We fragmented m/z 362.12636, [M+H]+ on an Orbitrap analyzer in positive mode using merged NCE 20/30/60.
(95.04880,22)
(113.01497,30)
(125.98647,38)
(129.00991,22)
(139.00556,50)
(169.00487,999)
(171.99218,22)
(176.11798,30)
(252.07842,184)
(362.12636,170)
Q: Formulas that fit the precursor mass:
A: C18H20ClN3O3 (-0.7 ppm), C11H19F4N5O2S (-1.3 ppm), C11H25ClFN5OS2 (+4.9 ppm); 41 CHNOPSFCl formulas within 5 ppm
Q: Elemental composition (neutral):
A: C18H20ClN3O3
Q: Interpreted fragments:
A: 252.07842 C13H15ClNO2+; 169.00487 C8H6ClO2+; 113.01497 C6H6Cl+
Q: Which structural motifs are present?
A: amide, methoxy, benzene ring, pyrrolidine, aryl chloride
Q: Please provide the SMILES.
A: COc1ccc(Cl)cc1C(=O)N1CCC(COc2ccc(C)nn2)C1
